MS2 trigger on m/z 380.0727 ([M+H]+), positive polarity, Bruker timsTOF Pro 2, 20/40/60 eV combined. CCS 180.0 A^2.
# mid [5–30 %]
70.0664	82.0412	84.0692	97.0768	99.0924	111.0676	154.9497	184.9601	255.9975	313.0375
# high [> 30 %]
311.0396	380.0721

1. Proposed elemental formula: C15H18BrN5O2
2. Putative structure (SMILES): O=C(COc1ccc(Br)cc1)N1CCN(Cc2nc[nH]n2)CC1
3. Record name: 2-(4-bromophenoxy)-1-{4-[(1H-1,2,4-triazol-3-yl)methyl]piperazin-1-yl}ethan-1-one
